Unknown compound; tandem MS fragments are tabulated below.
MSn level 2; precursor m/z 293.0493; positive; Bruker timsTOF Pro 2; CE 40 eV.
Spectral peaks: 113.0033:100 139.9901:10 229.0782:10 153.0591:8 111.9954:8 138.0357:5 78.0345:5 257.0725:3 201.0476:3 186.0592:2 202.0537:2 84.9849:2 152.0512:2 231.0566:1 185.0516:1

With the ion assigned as [M+H]+, the free molecule has mass 293.0493 - 1.0073 = 292.0420.
10 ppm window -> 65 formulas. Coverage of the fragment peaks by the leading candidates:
C10H11F2N2O4P -1.5 ppm, 98%
C14H10ClFN2O2 +1.8 ppm, 100%
C17H9ClN2O +5.8 ppm, 98%
Fragment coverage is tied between C14H10ClFN2O2 and C17H9ClN2O; the assignment is C14H10ClFN2O2 (+1.8 ppm, RDBE 10).
How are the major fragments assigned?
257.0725 C14H10FN2O2+, loss of hydrogen chloride (ClH)
229.0782 C13H10FN2O+, loss of CHClO
139.9901 C6H3ClNO+, loss of C8H8FNO
138.0357 C7H5FNO+, loss of C7H6ClNO
All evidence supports C14H10ClFN2O2 with the connectivity O=C(c1ccncc1Cl)N1CCOc2ccc(F)cc21.
